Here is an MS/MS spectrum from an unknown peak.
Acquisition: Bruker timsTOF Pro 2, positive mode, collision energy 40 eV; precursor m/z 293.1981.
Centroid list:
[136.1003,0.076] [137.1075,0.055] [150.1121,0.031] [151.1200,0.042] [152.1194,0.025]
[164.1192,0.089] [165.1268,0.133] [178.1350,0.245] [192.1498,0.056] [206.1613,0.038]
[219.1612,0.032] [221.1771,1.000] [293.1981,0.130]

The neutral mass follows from [M+H]+ as 293.1981 - 1.0073 = 292.1908 Da.
My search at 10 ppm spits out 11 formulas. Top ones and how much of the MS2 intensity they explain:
C13H29N2O3P -2.6 ppm, 83%
C15H24N4O2 +3.1 ppm, 98%
C8H21FN10O +8.4 ppm, 96%
Result: C15H24N4O2 explains the most MS/MS signal at +3.1 ppm, RDBE 6.
With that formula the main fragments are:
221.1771 C12H21N4+, loss of C3H4O2
219.1612 C12H19N4+, loss of C3H6O2
192.1498 C11H18N3+, loss of C4H7NO2
178.1350 C10H16N3+, loss of C5H9NO2
164.1192 C9H14N3+, loss of C6H11NO2
137.1075 C8H13N2+, loss of C7H12N2O2
136.1003 C8H12N2+, loss of C7H13N2O2
Compound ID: 2-{4-[6-methyl-2-(propan-2-yl)pyrimidin-4-yl]piperazin-1-yl}propanoic acid; molecular formula C15H24N4O2; SMILES Cc1cc(N2CCN(C(C)C(=O)O)CC2)nc(C(C)C)n1
Heads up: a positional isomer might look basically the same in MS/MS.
